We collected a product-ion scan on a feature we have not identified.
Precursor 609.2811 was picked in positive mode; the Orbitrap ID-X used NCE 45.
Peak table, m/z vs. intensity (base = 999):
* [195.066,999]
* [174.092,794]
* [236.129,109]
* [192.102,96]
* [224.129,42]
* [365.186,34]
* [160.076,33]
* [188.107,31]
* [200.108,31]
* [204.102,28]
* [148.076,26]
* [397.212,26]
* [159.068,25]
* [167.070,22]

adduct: [M+H]+
precursor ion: C33H41N2O9+
fragments: 236.129 C13H18NO3+; 224.129 C12H18NO3+; 195.066 C10H11O4+; 192.102 C11H14NO2+; 174.092 C11H12NO+
formula: C33H40N2O9
class: Alkaloids and derivatives > Yohimbine alkaloids
smiles: c1cc2c3c([nH]c2cc1OC)C1CC2C(CC(OC(=O)c4cc(OC)c(OC)c(OC)c4)C(OC)C2C(=O)OC)CN1CC3
name: reserpine
